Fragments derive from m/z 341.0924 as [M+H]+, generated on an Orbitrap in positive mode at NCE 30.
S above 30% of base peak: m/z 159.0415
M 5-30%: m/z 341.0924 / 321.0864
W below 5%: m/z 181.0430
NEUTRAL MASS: 340.0857
FORMULA: C16H15F3N2OS
PRECURSOR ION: C16H16F3N2OS+
FRAGMENTS: 321.0864 C16H15F2N2OS+; 181.0430 C8H9N2OS+; 159.0415 C8H6F3+
SMILES: O=c1nc(SCc2ccc(C(F)(F)F)cc2)c2c([nH]1)CCCC2
